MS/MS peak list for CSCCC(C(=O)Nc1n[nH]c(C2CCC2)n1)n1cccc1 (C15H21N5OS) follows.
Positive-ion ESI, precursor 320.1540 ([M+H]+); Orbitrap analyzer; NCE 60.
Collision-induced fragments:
**Intense (>30%)** 106.065; 61.010
**Moderate (5-30%)** 94.065; 80.049; 111.066; 79.054; 165.077; 139.097
**Faint (<5%)** 188.093; 137.045; 216.124; 149.082; 68.049; 96.044; 124.075; 177.113
